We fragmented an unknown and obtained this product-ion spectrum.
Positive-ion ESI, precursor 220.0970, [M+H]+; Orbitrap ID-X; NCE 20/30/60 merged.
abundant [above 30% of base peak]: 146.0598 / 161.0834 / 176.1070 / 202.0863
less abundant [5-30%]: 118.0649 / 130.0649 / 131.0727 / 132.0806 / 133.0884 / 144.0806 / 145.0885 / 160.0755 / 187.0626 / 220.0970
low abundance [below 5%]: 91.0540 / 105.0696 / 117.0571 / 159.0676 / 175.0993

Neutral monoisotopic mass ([M+H]+): 220.0970 - 1.0073 = 219.0897 Da
Searched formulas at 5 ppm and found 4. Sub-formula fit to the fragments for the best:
C12H13NO3 +0.8 ppm, 100%
C10H15F2NS +1.8 ppm, 4%
C9H14FNO4 -4.4 ppm, 0%
C7H14ClN5O +4.7 ppm, 0%
Since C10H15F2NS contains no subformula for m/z 176.1070, and C12H13NO3 yields C11H14NO+, the latter is preferred.
Final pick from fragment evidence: C12H13NO3, at +0.8 ppm, RDBE 7.
Main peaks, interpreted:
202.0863 C12H12NO2+, loss of water (H2O)
176.1070 C11H14NO+, loss of carbon dioxide (CO2)
161.0834 C10H11NO+, loss of C2H3O2
160.0755 C10H10NO+, loss of C2H4O2
146.0598 C9H8NO+, loss of C3H6O2 (methyl acetate or propionic acid)
145.0885 C10H11N+, loss of C2H3O3
133.0884 C9H11N+, loss of C3H3O3
132.0806 C9H10N+, loss of C3H4O3
131.0727 C9H9N+, loss of C3H5O3
Parts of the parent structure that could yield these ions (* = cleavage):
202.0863 *C(=O)c1c(C)n(C)c2ccc(OC)cc12
176.1070 *c1c(C)n(C)c2ccc(OC)cc12
145.0885 *c1ccc2c(c1)c(*)c(C)n2C
Best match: COc1ccc2c(c1)c(C(=O)O)c(C)n2C [C12H13NO3]
Isomeric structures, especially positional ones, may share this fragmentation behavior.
